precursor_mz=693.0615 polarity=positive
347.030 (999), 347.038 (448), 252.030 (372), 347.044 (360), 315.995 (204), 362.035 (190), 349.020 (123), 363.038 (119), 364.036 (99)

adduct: [2M+H]+
formula: C13H12F2N2O3S2
instrument: Bruker timsTOF Pro 2
collision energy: 40 eV
ccs: 234.5
